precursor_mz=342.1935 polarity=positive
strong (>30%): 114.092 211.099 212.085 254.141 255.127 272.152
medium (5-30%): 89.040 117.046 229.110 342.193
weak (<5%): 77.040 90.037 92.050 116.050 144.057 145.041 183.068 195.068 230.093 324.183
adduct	[M+H]+
candidate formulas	C15H24FN5O3 (-0.3 ppm), C15H32FNO2S2 (+1.1 ppm), C18H23N5O2 (+3.1 ppm), C13H23F4N5O (+6.9 ppm); 30 CHNOPSFCl formulas within 10 ppm
formula	C18H23N5O2
smiles	CC(C)C(=O)NCCNC(=O)c1nc(C2CC2)n(-c2ccccc2)n1
instrument	Bruker timsTOF Pro 2
collision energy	stepped 20/40/60 eV
ccs	187.6
